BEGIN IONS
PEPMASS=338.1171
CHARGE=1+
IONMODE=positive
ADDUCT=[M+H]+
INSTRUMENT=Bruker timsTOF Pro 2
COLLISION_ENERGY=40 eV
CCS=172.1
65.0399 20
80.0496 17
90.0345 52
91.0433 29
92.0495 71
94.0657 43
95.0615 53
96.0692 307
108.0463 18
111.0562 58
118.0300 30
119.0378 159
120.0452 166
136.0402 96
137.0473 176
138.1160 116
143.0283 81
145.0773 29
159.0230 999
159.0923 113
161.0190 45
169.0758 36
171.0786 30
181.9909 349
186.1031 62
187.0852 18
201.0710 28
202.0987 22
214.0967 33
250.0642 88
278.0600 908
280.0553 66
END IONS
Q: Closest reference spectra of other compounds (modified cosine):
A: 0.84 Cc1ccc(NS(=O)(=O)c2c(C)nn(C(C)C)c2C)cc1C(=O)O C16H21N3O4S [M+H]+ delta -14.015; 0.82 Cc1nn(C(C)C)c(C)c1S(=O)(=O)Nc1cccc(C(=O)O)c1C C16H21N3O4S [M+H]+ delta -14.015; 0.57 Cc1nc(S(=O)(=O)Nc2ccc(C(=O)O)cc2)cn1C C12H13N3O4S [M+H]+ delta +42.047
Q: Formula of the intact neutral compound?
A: C15H19N3O4S
Q: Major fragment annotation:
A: 278.0600 C12H12N3O3S+; 181.9909 C7H4NO3S+; 96.0692 C5H8N2+
Q: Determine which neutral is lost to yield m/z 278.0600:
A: C3H8O
Q: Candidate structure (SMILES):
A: Cc1nn(C(C)C)c(C)c1S(=O)(=O)Nc1cccc(C(=O)O)c1
Q: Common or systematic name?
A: 3-[3,5-dimethyl-1-(propan-2-yl)-1H-pyrazole-4-sulfonamido]benzoic acid
